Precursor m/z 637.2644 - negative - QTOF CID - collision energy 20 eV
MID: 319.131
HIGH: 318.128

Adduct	[2M-H]-
Formula	C16H21N3O2S
Fragments	318.128 C16H20N3O2S-
